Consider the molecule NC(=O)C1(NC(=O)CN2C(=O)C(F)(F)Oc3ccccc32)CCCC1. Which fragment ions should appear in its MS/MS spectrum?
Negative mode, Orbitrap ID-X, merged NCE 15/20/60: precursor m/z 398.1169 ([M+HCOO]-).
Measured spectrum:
30-100%: 134.0242 [C7H4NO2-]; 184.0209; 334.1009 [C16H14F2N3O3-]; 352.1113 [C16H16F2N3O4-] | 5-30%: 41.9981 [CNO-]; 102.0344 [C7H4N-]; 118.0294 [C7H4NO-]; 153.0664 [C7H9N2O2-]; 284.1037 [C15H14N3O3-] | 0-5%: 44.9977; 120.0450 [C7H6NO-]; 148.0399 [C8H6NO2-]; 158.0242 [C9H4NO2-]; 241.0977 [C14H13N2O2-]; 302.1145 [C15H16N3O4-]; 308.1214 [C15H16F2N3O2-]
